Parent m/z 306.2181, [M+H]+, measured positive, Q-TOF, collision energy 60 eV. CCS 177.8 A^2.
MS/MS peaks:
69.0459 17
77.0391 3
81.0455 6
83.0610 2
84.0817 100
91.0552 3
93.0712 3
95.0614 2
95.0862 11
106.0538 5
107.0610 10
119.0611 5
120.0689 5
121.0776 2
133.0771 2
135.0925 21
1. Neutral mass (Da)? 305.2103
2. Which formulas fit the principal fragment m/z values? 135.0925 C8H11N2+; 84.0817 C5H10N+; 69.0459 C3H5N2+
3. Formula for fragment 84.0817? C5H10N+
4. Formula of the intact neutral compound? C17H27N3O2
5. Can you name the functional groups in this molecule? amide; piperidine; imidazole
6. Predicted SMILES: CCC1CC(CC(=O)N2CCCCC2c2ncc[nH]2)CCO1
